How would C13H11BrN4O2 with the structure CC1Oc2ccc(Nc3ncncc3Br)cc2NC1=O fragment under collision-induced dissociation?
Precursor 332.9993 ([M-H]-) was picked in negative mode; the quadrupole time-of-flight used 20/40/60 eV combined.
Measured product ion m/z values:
78.9189 21
92.0253 4
142.0411 3
169.0519 18
170.0357 4
181.0286 6
197.0475 20
210.0682 4
276.9732 69
289.9941 35
332.9994 100
CCS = 167.2
